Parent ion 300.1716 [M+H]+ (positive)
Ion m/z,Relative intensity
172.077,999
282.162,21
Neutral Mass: 299.1634
Candidate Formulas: C12H24F3N3S (+0.1 ppm), C11H27Cl2N5 (-0.1 ppm), C17H21N3O2 (+3.2 ppm), C12H21F4N3O (+7.5 ppm); 22 CHNOPSFCl formulas within 10 ppm
Formula: C17H21N3O2
Precursor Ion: C17H22N3O2+
Rdbe: 9
Smiles: CCn1cc(C(=O)NCC2CCCC(=O)N2)c2ccccc21
Instrument: Bruker timsTOF Pro 2
Collision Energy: 20 eV
Ccs: 175.6
